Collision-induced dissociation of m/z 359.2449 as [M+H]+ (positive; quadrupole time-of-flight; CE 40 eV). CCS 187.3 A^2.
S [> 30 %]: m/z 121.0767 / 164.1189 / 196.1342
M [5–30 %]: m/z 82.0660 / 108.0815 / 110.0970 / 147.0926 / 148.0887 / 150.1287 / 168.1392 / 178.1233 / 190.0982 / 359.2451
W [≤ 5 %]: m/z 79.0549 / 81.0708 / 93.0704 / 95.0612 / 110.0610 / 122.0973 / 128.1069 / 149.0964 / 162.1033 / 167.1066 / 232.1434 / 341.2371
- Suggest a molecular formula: C20H30N4O2
- Proposed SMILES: C1CN(C(=O)C2CCOC2CC2CCNCC2)CCN1c1ccccn1
